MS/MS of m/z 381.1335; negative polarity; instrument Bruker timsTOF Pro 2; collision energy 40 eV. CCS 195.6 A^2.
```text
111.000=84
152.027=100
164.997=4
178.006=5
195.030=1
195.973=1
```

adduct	[M+HCOO]-
candidate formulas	C16H21ClN4O2 (0.0 ppm), C12H22FN4O4P (-2.9 ppm), C10H21F4N4O2P (+4.4 ppm); 63 CHNOPSFCl formulas within 10 ppm
formula	C16H21ClN4O2
fragments	178.006 C9H5ClNO-; 152.027 C8H7ClN-; 111.000 C6H4Cl-
rdbe	8
groups	methoxy; urea; benzene ring; pyrazole; aryl chloride
smiles	COCC(NC(=O)NCCc1ccnn1C)c1ccc(Cl)cc1
